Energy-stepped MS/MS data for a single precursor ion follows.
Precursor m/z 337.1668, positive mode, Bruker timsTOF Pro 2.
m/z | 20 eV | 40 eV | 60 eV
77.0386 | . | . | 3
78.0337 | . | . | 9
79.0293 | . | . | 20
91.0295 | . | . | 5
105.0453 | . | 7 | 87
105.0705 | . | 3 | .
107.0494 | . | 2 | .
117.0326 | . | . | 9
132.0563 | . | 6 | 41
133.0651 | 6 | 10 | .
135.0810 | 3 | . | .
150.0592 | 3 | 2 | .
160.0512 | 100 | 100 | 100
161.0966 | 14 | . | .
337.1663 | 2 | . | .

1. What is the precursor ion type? [M+H]+
2. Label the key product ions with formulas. 161.0966 C11H13O+, 160.0512 C8H6N3O+, 133.0651 C9H9O+, 132.0563 C7H6N3+
3. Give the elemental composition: C19H20N4O2
4. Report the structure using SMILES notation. c1(C(=O)NC2CC2c2ccc(OCC)cc2)c(C)nn2cccnc12
